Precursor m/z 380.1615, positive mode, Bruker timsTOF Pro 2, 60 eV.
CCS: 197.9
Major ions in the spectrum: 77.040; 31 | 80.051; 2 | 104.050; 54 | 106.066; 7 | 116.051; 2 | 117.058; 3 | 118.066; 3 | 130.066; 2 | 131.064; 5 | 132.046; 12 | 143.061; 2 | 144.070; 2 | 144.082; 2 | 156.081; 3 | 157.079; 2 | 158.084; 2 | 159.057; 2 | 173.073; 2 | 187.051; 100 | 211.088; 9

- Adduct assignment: [M+H]+
- Best-fit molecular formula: C21H21N3O4
- Translate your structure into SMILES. CCCOc1cn(-c2ccccc2)nc1C(=O)Nc1ccc2c(c1)OCCO2
